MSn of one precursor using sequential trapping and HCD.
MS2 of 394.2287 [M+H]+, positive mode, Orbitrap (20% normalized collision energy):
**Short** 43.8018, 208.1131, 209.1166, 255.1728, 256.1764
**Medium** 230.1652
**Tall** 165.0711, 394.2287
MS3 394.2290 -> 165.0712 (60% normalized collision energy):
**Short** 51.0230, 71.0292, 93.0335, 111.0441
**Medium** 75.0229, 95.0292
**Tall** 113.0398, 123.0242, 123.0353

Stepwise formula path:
C24H29FN3O+ -(C14H19N3)-> C10H10FO+
1. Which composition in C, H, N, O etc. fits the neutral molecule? C24H28FN3O
2. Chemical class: Organic oxygen compounds > Organooxygen compounds > Carbonyl compounds
3. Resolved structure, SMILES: c1cc(C(=O)CCCN2CCC3C(C2)c2cccc4c2N3CCN4C)ccc1F
4. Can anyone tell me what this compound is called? lumateperone
